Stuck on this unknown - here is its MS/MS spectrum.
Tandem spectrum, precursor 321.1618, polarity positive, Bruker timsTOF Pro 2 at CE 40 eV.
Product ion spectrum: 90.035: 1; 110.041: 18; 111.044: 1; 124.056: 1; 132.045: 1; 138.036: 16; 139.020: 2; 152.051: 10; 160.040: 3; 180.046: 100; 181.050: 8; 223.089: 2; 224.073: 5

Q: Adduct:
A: [M+H]+
Q: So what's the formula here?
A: C17H21FN2O3
Q: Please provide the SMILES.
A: CC(=O)Nc1cc(C(=O)N2CCOC3CCCCC32)ccc1F
